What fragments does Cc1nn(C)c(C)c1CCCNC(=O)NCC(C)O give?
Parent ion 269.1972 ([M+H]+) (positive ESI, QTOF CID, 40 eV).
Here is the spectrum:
# Dominant [above 30% of base peak]
123.0927 [C7H11N2+], 151.1239 [C9H15N2+], 194.1295 [C10H16N3O+]
# Intermediate [5-30%]
109.0772 [C6H9N2+], 111.0925 [C6H11N2+], 168.1504 [C9H18N3+]
# Minor [below 5%]
82.0660, 137.1078 [C8H13N2+], 149.1080 [C9H13N2+]
